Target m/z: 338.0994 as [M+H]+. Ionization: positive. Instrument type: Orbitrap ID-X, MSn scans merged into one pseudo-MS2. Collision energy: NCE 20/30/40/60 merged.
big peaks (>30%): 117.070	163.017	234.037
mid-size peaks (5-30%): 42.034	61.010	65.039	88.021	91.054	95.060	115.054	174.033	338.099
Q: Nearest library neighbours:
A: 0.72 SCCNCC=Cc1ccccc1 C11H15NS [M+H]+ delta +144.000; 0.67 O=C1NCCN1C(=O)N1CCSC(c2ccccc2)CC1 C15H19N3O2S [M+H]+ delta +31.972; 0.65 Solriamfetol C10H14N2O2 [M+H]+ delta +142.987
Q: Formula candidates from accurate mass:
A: C15H19N3O2S2 (+0.8 ppm), C20H13F2NO2 (+2.0 ppm), C13H21FNO4PS (+2.5 ppm), C10H19F4N3OS2 (+4.6 ppm); 44 CHNOPSFCl formulas within 5 ppm
Q: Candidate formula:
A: C15H19N3O2S2
Q: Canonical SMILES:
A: O=S(=O)(c1cn(C)cn1)N1CCSC(c2ccccc2)CC1
